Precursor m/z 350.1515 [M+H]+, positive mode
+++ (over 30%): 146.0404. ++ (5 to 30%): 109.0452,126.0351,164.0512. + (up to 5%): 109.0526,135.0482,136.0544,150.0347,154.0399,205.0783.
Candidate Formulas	C17H20FN3O4 (+1.3 ppm), C12H23F4N3O2S (-1.4 ppm), C14H27ClF3NOS (-3.4 ppm), C12H26F3N3OS2 (-7.8 ppm); 62 CHNOPSFCl formulas within 10 ppm
Formula	C17H20FN3O4
Fragments	164.0512 C9H7FNO+; 150.0347 C8H5FNO+; 146.0404 C9H5FN+; 136.0544 C8H7FN+; 109.0452 C7H6F+
Diagnostic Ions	109.0452 = fluorobenzyl
Rdbe	9
Smiles	CC(C)NC(=O)OC1CN(C(=O)C2CC(=O)Nc3cc(F)ccc32)C1
Name	1-(7-fluoro-2-oxo-1,2,3,4-tetrahydroquinoline-4-carbonyl)azetidin-3-yl N-(propan-2-yl)carbamate
Instrument	Bruker timsTOF Pro 2
Collision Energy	60 eV
Ccs	183.6
